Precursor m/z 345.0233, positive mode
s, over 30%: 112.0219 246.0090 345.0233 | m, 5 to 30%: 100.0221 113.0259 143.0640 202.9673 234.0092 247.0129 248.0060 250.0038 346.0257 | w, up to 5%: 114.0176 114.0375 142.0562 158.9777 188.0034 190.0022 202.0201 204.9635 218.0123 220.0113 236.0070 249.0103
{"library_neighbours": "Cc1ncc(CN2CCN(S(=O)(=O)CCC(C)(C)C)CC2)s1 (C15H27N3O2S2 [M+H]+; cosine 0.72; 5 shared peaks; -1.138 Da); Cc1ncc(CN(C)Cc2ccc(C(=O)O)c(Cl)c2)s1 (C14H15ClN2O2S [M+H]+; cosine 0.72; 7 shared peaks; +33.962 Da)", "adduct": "[M+H]+", "candidate_formulas": "C14H14Cl2N2O2S (+2.1 ppm), C18H5FN4OS (-2.3 ppm), C14H9N4O3PS (+7.9 ppm), C18H8N4S2 (-8.8 ppm); 143 CHNOPSFCl formulas within 10 ppm", "formula": "C14H14Cl2N2O2S", "fragments": "246.0090 C10H10Cl2NO2+, 234.0092 C9H10Cl2NO2+, 143.0640 C6H11N2S+, 112.0219 C5H6NS+, 100.0221 C4H6NS+", "rdbe": "8", "smiles": "Cc1ncsc1CN(C)C(C(=O)O)c1cccc(Cl)c1Cl", "name": "2-(2,3-dichlorophenyl)-2-{methyl[(4-methyl-1,3-thiazol-5-yl)methyl]amino}acetic acid", "instrument": "Bruker timsTOF Pro 2", "collision_energy": "20 eV", "ccs": "173.0"}
